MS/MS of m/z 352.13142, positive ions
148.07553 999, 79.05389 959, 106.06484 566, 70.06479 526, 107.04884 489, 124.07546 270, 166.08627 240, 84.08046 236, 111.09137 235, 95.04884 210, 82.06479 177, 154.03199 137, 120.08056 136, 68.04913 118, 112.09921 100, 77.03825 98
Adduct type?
[M+H]+
Candidate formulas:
C11H21F4N3O3S (+0.5 ppm), C17H22FN3S2 (+0.6 ppm), C13H25ClF3NO2S (-1.5 ppm), C16H21N3O4S (-3.2 ppm); 38 CHNOPSFCl formulas within 5 ppm
So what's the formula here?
C16H21N3O4S
Key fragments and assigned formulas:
148.07553 C9H10NO+; 124.07546 C7H10NO+; 107.04884 C7H7O+; 106.06484 C7H8N+; 70.06479 C4H8N+
Structural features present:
amide; lactam; sulfonamide; benzene ring; piperazine
Structure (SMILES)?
CC(=O)Nc1cc(S(=O)(=O)N2CCN(C3CC3)C(=O)C2)ccc1C
Instrument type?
Orbitrap ID-X
CE:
60% (normalized)
